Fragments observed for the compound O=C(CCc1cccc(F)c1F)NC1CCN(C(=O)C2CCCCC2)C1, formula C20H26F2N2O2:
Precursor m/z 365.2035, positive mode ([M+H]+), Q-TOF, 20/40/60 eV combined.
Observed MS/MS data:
70.066	4	C4H8N+
83.086	15	C6H11+
87.092	10	C4H11N2+
141.052	11	C8H7F2+
197.166	3	C11H21N2O+
255.131	100	C13H17F2N2O+
365.204	85	C20H27F2N2O2+
